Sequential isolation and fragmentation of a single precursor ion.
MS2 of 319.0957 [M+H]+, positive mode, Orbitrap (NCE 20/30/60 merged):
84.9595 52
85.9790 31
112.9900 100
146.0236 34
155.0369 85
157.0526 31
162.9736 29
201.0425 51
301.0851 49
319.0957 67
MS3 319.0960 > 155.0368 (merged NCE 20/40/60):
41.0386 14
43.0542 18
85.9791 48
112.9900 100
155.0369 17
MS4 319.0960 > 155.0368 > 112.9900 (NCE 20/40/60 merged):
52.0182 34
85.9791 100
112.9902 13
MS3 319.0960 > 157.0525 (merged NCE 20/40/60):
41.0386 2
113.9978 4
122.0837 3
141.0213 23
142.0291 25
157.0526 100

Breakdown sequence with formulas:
C15H16ClN4O2+ -(C8H8N2O2)-> C7H8ClN2+ -(C3H6)-> C4H2ClN2+
C15H16ClN4O2+ -(C8H6N2O2)-> C7H10ClN2+
{"formula": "C15H15ClN4O2", "smiles": "CC(C)c1ncc(Cl)c(C(=O)Nc2ccc(C(N)=O)cc2)n1"}
